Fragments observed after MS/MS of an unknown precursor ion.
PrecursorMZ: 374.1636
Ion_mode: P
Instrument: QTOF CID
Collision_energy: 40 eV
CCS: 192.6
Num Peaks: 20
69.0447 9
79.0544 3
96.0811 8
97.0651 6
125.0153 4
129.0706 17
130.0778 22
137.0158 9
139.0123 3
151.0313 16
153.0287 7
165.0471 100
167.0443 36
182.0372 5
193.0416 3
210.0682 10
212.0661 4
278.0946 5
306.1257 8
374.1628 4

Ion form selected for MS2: [M+H]+
MolecularFormula: C20H24ClN3O2
Which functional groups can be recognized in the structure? amide, alcohol, benzene ring, imidazole, aryl chloride
2D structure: O=C(NC1CC(Cn2ccnc2)CC1O)C1(c2ccccc2Cl)CCC1
